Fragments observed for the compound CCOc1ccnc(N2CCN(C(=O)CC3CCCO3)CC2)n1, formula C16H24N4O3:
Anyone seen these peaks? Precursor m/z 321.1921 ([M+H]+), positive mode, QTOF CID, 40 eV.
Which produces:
#Peak m/z;RelativeIntensity;assignment
138.0668;1.00;C6H8N3O+
209.1403;0.54;C10H17N4O+
166.0980;0.37;C8H12N3O+
71.0491;0.21;C4H7O+
181.1089;0.18;C8H13N4O+
164.0823;0.12;C8H10N3O+
207.0882;0.06;C9H11N4O2+
235.1188;0.05;C11H15N4O2+
165.0794;0.05;
140.0822;0.05;C6H10N3O+
112.0506;0.04;
96.0443;0.03;C5H6NO+
156.1021;0.03;C8H14NO2+
70.0653;0.02;C4H8N+
136.0510;0.02;C6H6N3O+
86.0603;0.02;C4H8NO+
193.1096;0.02;C9H13N4O+
